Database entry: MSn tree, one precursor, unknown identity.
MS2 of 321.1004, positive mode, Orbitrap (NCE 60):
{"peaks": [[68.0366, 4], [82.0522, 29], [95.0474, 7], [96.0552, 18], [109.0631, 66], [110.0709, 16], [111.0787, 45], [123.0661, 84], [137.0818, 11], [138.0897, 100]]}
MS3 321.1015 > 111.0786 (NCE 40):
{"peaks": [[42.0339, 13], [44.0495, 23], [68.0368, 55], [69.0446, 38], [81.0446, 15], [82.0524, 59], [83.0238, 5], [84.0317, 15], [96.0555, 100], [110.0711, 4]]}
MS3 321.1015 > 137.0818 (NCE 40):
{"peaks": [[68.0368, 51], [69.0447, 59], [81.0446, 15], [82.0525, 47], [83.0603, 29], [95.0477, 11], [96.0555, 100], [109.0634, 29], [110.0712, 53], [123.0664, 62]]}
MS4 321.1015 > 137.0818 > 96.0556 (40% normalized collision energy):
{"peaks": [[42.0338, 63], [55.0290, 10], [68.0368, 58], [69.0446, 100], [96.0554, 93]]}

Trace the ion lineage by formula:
C14H17N4O3S+ -(C8H8O3S)-> C6H9N4+ -(C2H3N)-> C4H6N3+
1. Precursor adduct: [M+H]+
2. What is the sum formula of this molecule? C14H16N4O3S
3. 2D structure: CN(C)c1ncc(NS(=O)(=O)c2ccc3c(c2)CCO3)cn1
